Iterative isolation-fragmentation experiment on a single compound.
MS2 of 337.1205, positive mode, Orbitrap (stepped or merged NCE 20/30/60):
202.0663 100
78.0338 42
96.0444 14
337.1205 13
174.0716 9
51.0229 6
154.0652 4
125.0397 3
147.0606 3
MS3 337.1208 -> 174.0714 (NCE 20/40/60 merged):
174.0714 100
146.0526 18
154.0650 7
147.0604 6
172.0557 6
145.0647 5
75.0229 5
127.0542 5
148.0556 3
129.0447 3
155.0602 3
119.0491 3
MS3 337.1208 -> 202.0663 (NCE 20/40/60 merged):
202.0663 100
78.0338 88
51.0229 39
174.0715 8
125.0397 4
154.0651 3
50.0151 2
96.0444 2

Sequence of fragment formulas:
C17H14FN6O+ -(C6H5N5O)-> C11H9FN+
C17H14FN6O+ -(C5H5N5)-> C12H9FNO+
ADDUCT: [M+H]+
FORMULA: C17H13FN6O
SMILES: Fc1cc(CNc2ncnc3[nH]ncc23)ccc1Oc1cccnc1
